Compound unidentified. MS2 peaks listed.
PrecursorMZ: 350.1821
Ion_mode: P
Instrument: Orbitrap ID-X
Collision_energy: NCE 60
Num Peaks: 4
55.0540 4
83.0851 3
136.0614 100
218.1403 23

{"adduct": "[M+H]+", "formula": "C16H23N5O4", "smiles": "OCC1OC(n2cnc3c(NC4CCCCC4)ncnc32)C(O)C1O", "name": "N6-Cyclohexyladenosine"}
